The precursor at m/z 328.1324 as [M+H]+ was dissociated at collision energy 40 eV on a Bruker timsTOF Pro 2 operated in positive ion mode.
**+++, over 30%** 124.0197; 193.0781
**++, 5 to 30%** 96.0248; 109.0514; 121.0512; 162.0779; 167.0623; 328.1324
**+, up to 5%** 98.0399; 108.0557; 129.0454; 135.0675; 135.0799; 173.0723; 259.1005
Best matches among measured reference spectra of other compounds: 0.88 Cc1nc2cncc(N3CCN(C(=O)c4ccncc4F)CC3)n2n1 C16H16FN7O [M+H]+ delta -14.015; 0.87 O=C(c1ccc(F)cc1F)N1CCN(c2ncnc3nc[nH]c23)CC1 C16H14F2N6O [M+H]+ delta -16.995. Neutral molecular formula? C15H14FN7O. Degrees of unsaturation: 12. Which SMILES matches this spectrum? O=C(c1ccncc1F)N1CCN(c2cncc3ncnn23)CC1.
